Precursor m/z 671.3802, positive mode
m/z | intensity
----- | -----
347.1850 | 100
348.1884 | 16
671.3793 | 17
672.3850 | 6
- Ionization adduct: [2M+Na]+
- Predicted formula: C19H24N4O
- Fragment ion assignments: 347.1850 C19H24N4NaO+
- Instrument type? Bruker timsTOF Pro 2
- Energy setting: 20 eV
- CCS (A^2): 258.6
